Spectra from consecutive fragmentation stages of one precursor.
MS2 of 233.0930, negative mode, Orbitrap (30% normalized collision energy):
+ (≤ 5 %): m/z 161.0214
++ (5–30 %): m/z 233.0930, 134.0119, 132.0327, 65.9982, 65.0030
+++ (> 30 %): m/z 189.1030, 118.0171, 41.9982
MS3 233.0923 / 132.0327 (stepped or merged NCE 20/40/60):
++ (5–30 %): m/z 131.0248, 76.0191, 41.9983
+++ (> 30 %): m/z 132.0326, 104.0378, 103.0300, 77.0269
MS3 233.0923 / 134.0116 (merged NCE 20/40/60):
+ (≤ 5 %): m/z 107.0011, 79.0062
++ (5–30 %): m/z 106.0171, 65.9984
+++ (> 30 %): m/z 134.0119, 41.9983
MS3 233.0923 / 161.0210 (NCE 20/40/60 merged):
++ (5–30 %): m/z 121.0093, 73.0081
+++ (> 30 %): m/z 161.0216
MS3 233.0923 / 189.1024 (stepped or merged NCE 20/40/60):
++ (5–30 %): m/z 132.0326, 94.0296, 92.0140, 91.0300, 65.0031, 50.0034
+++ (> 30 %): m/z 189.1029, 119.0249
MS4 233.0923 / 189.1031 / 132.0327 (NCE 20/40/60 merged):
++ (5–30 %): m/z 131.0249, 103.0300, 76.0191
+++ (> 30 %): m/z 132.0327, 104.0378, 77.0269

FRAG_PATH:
C12H13N2O3-, minus C5H9O2 gives C7H4N2O-
C12H13N2O3-, minus C6H11O gives C6H2N2O2-
C12H13N2O3-, minus CO2 gives C11H13N2O-, minus C4H9 gives C7H4N2O-
Adduct: [M-H]-
Formula: C12H14N2O3
Name: 3-(2,2-dimethylpropyl)-[1,2]oxazolo[5,4-b]pyridine-5-carboxylic acid
Smiles: CC(C)(C)Cc1noc2ncc(C(=O)O)cc12
